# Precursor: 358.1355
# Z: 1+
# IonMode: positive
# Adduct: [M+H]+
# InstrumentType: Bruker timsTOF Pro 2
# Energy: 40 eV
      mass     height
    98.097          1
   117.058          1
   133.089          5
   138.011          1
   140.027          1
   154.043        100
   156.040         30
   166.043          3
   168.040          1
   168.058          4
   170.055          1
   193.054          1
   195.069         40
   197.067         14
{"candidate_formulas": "C16H24ClN3O2S (+1.3 ppm), C12H22F6NO2P (-2.8 ppm), C20H21FNO2P (-3.3 ppm), C12H22F2N3O5P (+4.8 ppm), C16H21ClFN3O3 (+7.5 ppm); 74 CHNOPSFCl formulas within 10 ppm", "formula": "C16H24ClN3O2S", "smiles": "CC1CCN(S(=O)(=O)N2CCN(c3ccc(Cl)cc3)CC2)CC1"}
